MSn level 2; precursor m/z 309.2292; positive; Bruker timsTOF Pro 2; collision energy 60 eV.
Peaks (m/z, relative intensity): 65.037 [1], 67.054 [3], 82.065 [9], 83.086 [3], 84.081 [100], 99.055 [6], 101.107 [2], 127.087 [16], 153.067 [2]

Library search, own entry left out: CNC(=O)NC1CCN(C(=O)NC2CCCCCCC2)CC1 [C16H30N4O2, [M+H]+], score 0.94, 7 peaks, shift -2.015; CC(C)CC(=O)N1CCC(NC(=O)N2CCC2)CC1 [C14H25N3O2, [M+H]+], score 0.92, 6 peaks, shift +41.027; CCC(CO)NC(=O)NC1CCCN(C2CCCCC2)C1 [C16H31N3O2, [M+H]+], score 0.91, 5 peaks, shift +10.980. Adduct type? [M+H]+. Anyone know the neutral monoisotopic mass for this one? 308.2212. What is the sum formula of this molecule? C16H28N4O2. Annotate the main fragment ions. 127.087 C6H11N2O+, 84.081 C5H10N+, 82.065 C5H8N+. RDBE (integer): 5. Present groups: urea, piperidine. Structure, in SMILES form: C=CCNC(=O)NC1CCN(C(=O)NC2CCCCC2)CC1.
